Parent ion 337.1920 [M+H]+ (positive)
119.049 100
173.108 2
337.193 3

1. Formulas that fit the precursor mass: C15H30Cl2N4 (-0.1 ppm), C13H26ClFN6O (+2.0 ppm), C12H26FN6O2P (+2.5 ppm), C21H24N2O2 (+2.8 ppm); 17 CHNOPSFCl formulas within 5 ppm
2. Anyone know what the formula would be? C21H24N2O2
3. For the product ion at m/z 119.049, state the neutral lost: C13H18N2O
4. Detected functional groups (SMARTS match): amide, benzene ring
5. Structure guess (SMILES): Cc1cccc(C(=O)N2CCCN(C(=O)c3cccc(C)c3)CC2)c1
6. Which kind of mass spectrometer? Orbitrap ID-X
7. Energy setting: NCE 30%
